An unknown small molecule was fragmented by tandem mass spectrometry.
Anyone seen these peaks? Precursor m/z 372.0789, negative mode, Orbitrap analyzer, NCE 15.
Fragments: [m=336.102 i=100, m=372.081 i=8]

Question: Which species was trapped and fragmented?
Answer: [M+Cl]-
Question: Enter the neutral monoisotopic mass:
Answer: 337.1096
Question: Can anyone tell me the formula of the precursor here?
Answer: C15H19ClN3O4S-
Question: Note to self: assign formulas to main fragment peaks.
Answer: 336.102 C15H18N3O4S-
Question: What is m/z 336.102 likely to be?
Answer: C15H18N3O4S-
Question: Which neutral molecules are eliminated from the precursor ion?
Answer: ClH (hydrogen chloride) to 336.102
Question: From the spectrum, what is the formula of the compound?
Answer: C15H19N3O4S
Question: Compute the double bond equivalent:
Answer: 8
Question: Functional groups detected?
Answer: amide, sulfonamide, benzene ring, pyrrolidine
Question: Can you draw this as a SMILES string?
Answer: NS(=O)(=O)C1CCN(C(=O)c2ccc(C(=O)NC3CC3)cc2)C1
